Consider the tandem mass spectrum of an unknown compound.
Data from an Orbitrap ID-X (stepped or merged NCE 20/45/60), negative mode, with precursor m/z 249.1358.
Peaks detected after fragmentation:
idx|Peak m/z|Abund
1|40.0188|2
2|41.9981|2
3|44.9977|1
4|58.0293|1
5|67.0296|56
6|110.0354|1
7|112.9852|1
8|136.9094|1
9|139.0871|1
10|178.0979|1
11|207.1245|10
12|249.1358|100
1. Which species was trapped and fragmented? [M-H]-
2. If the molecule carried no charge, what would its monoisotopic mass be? 250.1430
3. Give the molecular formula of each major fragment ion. 207.1245 C10H15N4O-, 67.0296 C3H3N2-
4. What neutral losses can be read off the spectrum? C2H2O (ketene) to 207.1245
5. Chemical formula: C12H18N4O2
6. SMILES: C1C(C)C(NC(=O)c2cnc[nH]2)CCN1C(C)=O
